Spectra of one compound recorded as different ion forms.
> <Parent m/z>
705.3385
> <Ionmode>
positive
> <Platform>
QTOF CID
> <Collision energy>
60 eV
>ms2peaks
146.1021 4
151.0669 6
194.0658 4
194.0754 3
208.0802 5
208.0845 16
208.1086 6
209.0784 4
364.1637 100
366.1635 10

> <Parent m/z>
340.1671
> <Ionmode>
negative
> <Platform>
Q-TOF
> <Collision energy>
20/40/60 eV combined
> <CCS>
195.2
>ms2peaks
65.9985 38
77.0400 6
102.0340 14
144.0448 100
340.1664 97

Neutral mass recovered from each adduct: 341.1746 from 705.3385 as [2M+Na]+, 341.1744 from 340.1671 as [M-H]-.
- Determine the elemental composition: C19H23N3O3
- Assign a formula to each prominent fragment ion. from the [M-H]- precursor, 144.0448 C9H6NO-, 77.0400 C6H5-, 65.9985 C3NO-
- Propose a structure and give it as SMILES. CC(C)CN1CC(C(=O)NCc2ncc(-c3ccccc3)o2)CC1=O
- Name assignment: 1-(2-methylpropyl)-5-oxo-N-[(5-phenyl-1,3-oxazol-2-yl)methyl]pyrrolidine-3-carboxamide
